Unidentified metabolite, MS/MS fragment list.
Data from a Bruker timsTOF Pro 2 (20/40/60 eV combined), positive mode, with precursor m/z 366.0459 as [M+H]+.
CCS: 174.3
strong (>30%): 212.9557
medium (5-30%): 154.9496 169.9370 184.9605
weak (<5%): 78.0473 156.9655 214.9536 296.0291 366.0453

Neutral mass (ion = [M+H]+): 366.0459 - 1.0073 = 365.0386 Da.
Elemental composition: C15H16BrN3O3, +3.1 ppm, RDBE 9.
Breaking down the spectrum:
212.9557 C8H6BrO2+, loss of C7H11N3O
184.9605 C7H6BrO+, loss of C8H11N3O2
154.9496 C6H4Br+, loss of C9H13N3O3
78.0473 C6H6+, loss of C9H11BrN3O3
Fragment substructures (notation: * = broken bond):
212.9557 *C(=O)c1ccc(OC)c(Br)c1
184.9605 *c1ccc(OC)c(Br)c1
154.9496 *c1ccc(*)c(Br)c1
Name: 1-(3-bromo-4-methoxybenzoyl)-2-(1,2,4-oxadiazol-3-yl)piperidine; Formula: C15H16BrN3O3; SMILES: COc1ccc(C(=O)N2CCCCC2c2ncon2)cc1Br
